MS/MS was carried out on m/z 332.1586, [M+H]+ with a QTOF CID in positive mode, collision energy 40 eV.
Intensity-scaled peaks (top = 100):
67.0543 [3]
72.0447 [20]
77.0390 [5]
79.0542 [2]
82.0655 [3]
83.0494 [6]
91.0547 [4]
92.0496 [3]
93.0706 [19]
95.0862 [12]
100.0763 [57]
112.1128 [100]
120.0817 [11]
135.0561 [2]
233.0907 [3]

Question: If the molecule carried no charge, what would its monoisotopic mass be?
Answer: 331.1508
Question: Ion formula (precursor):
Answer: C15H21F3N3O2+
Question: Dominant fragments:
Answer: 112.1128 C7H14N+; 100.0763 C5H10NO+; 95.0862 C7H11+; 83.0494 C5H7O+; 72.0447 C3H6NO+
Question: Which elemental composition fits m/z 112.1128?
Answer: C7H14N+
Question: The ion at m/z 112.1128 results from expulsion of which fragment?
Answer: C8H7F3N2O2
Question: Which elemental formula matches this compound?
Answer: C15H20F3N3O2
Question: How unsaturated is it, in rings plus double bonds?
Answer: 6
Question: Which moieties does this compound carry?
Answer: amide, trifluoromethyl
Question: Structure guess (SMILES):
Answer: O=C(NC1(c2noc(C(F)(F)F)n2)CCCCCC1)C1CCC1
